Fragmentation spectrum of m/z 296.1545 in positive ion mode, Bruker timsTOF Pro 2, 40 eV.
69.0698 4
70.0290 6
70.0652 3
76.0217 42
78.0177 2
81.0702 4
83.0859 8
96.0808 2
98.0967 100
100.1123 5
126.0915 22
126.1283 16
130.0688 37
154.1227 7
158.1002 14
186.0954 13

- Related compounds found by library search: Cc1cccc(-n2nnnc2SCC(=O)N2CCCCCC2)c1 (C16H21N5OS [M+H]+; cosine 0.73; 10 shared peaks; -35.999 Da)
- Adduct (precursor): [M+H]+
- Formula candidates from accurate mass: C13H27ClNO2P (+1.5 ppm), C13H21N5OS (+1.8 ppm), C10H19F6N3 (-3.7 ppm), C10H25N5OS2 (-9.6 ppm); 19 CHNOPSFCl formulas within 10 ppm
- Formula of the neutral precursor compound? C13H21N5OS
- Count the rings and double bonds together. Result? 6
- Please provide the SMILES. C=CCn1nnnc1SC(C)C(=O)N1CCCCCC1
